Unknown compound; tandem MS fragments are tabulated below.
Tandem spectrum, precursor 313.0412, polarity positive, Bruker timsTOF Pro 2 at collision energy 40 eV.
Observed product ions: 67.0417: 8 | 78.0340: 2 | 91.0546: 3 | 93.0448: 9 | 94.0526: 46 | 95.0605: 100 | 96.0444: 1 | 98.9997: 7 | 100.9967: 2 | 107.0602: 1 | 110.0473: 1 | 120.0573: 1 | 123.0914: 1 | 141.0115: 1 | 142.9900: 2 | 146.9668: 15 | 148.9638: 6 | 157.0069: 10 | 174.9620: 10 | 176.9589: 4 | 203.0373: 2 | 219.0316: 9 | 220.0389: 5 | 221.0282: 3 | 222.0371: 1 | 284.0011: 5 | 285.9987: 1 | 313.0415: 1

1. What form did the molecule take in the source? [M+H]+
2. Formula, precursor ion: C13H14ClN2O3S+
3. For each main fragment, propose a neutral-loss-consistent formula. 284.0011 C11H9ClN2O3S+; 174.9620 C6H4ClO2S+; 157.0069 C5H5N2O2S+; 146.9668 C5H4ClOS+; 98.9997 C5H4Cl+; 95.0605 C5H7N2+; 94.0526 C5H6N2+; 93.0448 C5H5N2+
4. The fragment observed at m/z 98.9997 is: C5H4Cl+
5. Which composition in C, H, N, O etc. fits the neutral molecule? C13H13ClN2O3S
6. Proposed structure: CCOc1ccc(Cl)cc1S(=O)(=O)Nc1ccncc1
